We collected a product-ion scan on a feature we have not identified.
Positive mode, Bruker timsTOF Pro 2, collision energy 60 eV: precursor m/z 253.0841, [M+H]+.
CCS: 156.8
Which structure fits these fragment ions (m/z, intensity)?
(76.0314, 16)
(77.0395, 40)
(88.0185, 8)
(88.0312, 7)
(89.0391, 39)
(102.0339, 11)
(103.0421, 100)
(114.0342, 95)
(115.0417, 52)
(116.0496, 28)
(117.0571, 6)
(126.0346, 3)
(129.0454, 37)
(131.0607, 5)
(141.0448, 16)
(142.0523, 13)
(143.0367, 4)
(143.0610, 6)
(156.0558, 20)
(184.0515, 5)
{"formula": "C12H8N6O", "smiles": "N#CCn1cnc2c(nnn2-c2ccccc2)c1=O", "name": "2-{7-oxo-3-phenyl-3H,6H,7H-[1,2,3]triazolo[4,5-d]pyrimidin-6-yl}acetonitrile"}
